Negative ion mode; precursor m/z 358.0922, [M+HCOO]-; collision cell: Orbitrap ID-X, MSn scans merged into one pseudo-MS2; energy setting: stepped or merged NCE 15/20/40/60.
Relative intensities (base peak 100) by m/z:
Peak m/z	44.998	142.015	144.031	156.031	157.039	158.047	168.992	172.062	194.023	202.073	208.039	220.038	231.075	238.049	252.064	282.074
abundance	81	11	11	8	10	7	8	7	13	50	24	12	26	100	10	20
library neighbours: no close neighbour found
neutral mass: 313.0942
formula: C12H16ClN5O3
precursor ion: C13H17ClN5O5-
fragments: 158.047 C7H4N5-, 156.031 C7H2N5-, 144.031 C6H2N5-
smiles: OCC(O)Cn1cnc(Cl)c2nc(N3CCOCC3)nc1-2
